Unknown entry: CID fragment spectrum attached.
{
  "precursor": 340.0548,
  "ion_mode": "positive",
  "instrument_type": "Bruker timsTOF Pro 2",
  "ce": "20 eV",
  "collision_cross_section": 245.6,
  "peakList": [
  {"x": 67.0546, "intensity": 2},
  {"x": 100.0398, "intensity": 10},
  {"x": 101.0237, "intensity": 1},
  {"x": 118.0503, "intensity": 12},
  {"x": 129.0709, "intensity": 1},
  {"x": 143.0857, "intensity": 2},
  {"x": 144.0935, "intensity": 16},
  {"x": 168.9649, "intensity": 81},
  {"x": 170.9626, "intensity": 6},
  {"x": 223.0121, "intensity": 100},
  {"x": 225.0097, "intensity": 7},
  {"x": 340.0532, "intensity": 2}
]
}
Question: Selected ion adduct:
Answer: [M+H]+
Question: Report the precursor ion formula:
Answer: C15H19BrNO3+
Question: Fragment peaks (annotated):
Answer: 223.0121 C11H12Br+, 168.9649 C7H6Br+, 144.0935 C11H12+, 118.0503 C4H8NO3+, 100.0398 C4H6NO2+
Question: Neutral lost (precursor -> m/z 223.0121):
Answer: C4H7NO3
Question: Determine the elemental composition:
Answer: C15H18BrNO3
Question: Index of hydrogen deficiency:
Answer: 7
Question: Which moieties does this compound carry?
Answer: carboxylic acid, amide, benzene ring, aryl bromide
Question: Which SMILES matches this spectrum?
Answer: CC(C(=O)O)C(=O)NC(c1ccc(Br)cc1)C1CCC1
